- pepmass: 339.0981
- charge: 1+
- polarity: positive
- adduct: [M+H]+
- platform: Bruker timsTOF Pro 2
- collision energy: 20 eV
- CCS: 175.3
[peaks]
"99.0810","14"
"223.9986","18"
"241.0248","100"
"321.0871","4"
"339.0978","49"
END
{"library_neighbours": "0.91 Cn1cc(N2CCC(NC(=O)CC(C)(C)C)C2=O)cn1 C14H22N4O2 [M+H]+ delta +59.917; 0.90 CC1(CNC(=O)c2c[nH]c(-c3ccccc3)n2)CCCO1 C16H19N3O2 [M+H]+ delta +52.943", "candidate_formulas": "C16H16F2N2O2S (+2.3 ppm), C12H16F2N2O7 (-5.1 ppm), C11H19FN4O3S2 (+7.6 ppm), C9H21F2N2O5PS (+9.3 ppm); 96 CHNOPSFCl formulas within 10 ppm", "formula": "C16H16F2N2O2S", "precursor_ion": "C16H17F2N2O2S+", "fragments": "321.0871 C16H15F2N2OS+; 241.0248 C10H7F2N2OS+; 223.9986 C10H4F2NOS+; 99.0810 C6H11O+", "rdbe": "9", "groups": "amide, benzene ring, thiazole, aryl fluoride", "smiles": "CC1(CNC(=O)c2csc(-c3c(F)cccc3F)n2)CCCO1"}
